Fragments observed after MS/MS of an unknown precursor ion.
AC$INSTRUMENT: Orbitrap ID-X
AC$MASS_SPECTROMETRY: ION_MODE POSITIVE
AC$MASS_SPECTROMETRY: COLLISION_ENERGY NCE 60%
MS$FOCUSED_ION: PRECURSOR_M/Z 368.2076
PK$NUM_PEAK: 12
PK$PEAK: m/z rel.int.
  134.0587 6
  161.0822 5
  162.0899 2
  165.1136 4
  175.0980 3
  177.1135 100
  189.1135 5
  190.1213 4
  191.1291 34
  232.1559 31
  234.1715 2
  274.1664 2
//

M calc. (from [M+H]+): 368.2076 - 1.0073 = 367.2003 Da
Taking C20H25N5O2 from the 18 candidates at 5 ppm (-1.4 ppm error, RDBE 11).
Proposed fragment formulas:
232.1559 C12H18N5+, loss of C8H8O2
191.1291 C10H15N4+, loss of C10H11NO2
189.1135 C10H13N4+, loss of C10H13NO2
177.1135 C9H13N4+, loss of C11H13NO2
165.1136 C8H13N4+, loss of C12H13NO2
161.0822 C8H9N4+, loss of C12H17NO2
134.0587 C6H6N4+, loss of C14H20NO2
Pretty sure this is 1-(4-{2-ETHYL-2H,3H-IMIDAZO[1,2-C]PYRIMIDIN-7-YL}PIPERAZIN-1-YL)-2-PHENOXYETHAN-1-ONE, C20H25N5O2, SMILES CCC1CN2C=NC(N3CCN(C(=O)COc4ccccc4)CC3)=CC2=N1.
